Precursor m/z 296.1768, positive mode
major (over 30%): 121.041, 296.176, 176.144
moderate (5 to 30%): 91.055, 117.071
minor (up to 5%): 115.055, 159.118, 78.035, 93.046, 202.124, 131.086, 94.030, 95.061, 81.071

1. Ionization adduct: [M+H]+
2. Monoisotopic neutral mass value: 295.1685
3. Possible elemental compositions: C16H26NO2P (-2.0 ppm), C17H26ClNO (-2.6 ppm), C18H21N3O (+3.6 ppm), C11H18FN9 (+8.8 ppm); 14 CHNOPSFCl formulas within 10 ppm
4. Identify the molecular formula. C18H21N3O
5. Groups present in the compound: urea, benzene ring, pyridine
6. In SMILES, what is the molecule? C1CCCCN(C(=O)Nc2cccnc2)C1c1ccccc1
7. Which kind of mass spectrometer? Bruker timsTOF Pro 2
8. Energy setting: stepped 20/40/60 eV
